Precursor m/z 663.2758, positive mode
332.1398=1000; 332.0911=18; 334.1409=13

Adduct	[2M+H]+
Formula	C17H18FN3O3
Instrument	Bruker timsTOF Pro 2
Collision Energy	20 eV
Ccs	243.3
